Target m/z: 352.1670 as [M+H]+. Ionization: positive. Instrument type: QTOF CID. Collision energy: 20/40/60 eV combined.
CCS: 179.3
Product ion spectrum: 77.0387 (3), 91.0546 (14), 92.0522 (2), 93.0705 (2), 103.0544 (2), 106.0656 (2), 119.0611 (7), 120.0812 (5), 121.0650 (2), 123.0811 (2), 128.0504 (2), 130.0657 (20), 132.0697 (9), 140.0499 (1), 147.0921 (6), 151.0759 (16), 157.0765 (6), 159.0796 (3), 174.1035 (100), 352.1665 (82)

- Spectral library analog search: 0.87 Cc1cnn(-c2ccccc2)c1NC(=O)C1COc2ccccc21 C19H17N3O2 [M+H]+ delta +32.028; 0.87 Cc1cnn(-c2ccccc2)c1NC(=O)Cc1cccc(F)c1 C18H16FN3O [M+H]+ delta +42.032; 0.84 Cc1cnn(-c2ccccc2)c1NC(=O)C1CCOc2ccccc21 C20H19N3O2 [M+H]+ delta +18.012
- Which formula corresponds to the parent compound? C20H21N3O3
- Main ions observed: 174.1035 C10H12N3+, 157.0765 C10H9N2+, 151.0759 C9H11O2+, 120.0812 C8H10N+, 91.0546 C7H7+, 77.0387 C6H5+
- In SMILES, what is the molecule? COc1cccc(OC)c1CC(=O)Nc1c(C)cnn1-c1ccccc1
